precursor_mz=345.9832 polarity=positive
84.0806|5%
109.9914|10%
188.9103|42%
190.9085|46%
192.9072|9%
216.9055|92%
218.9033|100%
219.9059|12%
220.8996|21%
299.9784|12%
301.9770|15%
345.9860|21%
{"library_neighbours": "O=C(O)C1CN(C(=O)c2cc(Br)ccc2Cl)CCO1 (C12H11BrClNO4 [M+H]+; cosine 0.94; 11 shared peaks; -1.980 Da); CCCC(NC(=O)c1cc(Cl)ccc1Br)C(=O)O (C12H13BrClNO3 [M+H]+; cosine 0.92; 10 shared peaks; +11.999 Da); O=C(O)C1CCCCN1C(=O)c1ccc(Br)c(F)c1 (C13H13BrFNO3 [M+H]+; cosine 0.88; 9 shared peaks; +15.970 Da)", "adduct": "[M+H]+", "formula": "C13H13BrClNO3", "fragments": "299.9784 C12H12BrClNO+; 216.9055 C7H3BrClO+; 188.9103 C6H3BrCl+; 109.9914 C6H3Cl+; 84.0806 C5H10N+", "groups": "carboxylic acid; amide; benzene ring; pyrrolidine; aryl chloride; aryl bromide", "name": "1-(2-bromo-5-chlorobenzoyl)-3-methylpyrrolidine-3-carboxylic acid", "smiles": "CC1(C(=O)O)CCN(C(=O)c2cc(Cl)ccc2Br)C1", "instrument": "Bruker timsTOF Pro 2", "collision_energy": "20/40/60 eV combined", "ccs": "164.1"}
